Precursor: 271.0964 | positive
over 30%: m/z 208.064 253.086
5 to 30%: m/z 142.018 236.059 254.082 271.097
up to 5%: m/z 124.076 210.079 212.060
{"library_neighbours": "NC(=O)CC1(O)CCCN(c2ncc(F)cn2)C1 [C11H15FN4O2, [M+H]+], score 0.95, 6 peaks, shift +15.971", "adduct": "[M+H]+", "formula": "C11H15ClN4O2", "fragments": "253.086 C11H14ClN4O+; 236.059 C11H11ClN3O+; 208.064 C10H11ClN3+; 142.018 C5H5ClN3+", "smiles": "NC(=O)CC1(O)CCCN(c2ncc(Cl)cn2)C1", "name": "2-[1-(5-chloropyrimidin-2-yl)-3-hydroxypiperidin-3-yl]acetamide", "instrument": "Bruker timsTOF Pro 2", "collision_energy": "20 eV", "ccs": "153.6"}
